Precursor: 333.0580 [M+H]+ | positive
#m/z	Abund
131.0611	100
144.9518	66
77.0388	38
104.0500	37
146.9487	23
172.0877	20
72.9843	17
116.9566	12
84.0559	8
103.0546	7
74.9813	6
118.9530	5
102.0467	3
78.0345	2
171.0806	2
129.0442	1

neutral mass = 332.0499
candidate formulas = C12H14ClFN4O2S (-0.8 ppm), C10H17ClO10 (-0.9 ppm), C15H13ClN4OS (+2.6 ppm), C16H8N6OS (+8.1 ppm), C15H10ClFN4O2 (+9.3 ppm); 103 CHNOPSFCl formulas within 10 ppm
formula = C15H13ClN4OS
precursor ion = C15H14ClN4OS+
groups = amide, benzene ring, thiophene, aryl chloride
smiles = c1(C)nc(C(NC(=O)c2ccc(Cl)s2)c2ccccc2)n[nH]1
instrument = Bruker timsTOF Pro 2
collision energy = 60 eV
ccs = 178.3
